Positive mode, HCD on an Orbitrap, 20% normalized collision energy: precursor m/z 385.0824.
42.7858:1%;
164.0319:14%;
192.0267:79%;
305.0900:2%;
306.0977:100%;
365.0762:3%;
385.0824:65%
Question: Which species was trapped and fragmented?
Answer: [M+H]+
Question: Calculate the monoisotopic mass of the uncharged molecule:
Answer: 384.0755
Question: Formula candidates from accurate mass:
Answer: C17H15F3N2O3S (-1.1 ppm), C14H22ClFN2O3S2 (+1.8 ppm), C10H15F2N6O6P (-2.0 ppm); 100 CHNOPSFCl formulas within 5 ppm
Question: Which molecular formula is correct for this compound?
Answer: C17H15F3N2O3S
Question: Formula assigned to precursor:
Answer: C17H16F3N2O3S+
Question: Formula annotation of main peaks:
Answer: 365.0762 C17H15F2N2O3S+, 306.0977 C16H13F3N2O+
Question: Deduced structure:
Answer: CS(=O)(=O)c1ccc2c(c1)N(C(=O)c1ccc(C(F)(F)F)cn1)CCC2
